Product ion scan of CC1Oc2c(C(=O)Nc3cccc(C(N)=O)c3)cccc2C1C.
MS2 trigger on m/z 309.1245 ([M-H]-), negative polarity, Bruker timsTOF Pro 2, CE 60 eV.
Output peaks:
> 30 %: 91.0189 [C6H3O-],147.0814 [C10H11O-]
5–30 %: 132.0568 [C9H8O-],103.0556 [C8H7-],65.0027,135.0563 [C7H7N2O-]
≤ 5 %: 102.0471 [C8H6-],145.0637,103.0520,119.0463,143.0246 [C8H3N2O-],132.0651
